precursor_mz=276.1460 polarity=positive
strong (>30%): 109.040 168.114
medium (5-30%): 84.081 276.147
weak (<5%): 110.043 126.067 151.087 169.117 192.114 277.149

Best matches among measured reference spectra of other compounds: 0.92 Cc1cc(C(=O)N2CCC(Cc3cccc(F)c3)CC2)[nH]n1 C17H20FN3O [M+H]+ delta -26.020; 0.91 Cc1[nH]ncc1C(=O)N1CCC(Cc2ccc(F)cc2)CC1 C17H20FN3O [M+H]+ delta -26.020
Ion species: [M+H]+
Formula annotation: C13H17N5O2
Product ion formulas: 192.114 C10H14N3O+, 168.114 C8H14N3O+, 109.040 C5H5N2O+, 84.081 C5H10N+
Groups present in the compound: amide, pyrazole
Annotation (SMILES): Cc1[nH]ncc1C(=O)NC1CCCC1Oc1cn[nH]c1
Instrument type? Bruker timsTOF Pro 2
Energy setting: 20 eV
Collision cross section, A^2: 167.5
